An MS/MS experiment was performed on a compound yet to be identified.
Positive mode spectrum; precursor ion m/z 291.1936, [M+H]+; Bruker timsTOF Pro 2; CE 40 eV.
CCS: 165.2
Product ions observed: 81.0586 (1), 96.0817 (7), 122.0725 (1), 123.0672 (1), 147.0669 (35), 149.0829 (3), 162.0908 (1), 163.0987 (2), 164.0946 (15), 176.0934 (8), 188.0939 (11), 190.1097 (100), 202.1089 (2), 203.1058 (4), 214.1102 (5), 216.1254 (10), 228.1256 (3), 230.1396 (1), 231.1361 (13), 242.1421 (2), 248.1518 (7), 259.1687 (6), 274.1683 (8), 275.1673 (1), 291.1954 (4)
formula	C14H22N6O
smiles	COCCC1CNCCN1c1nc(C)nc2c1cnn2C
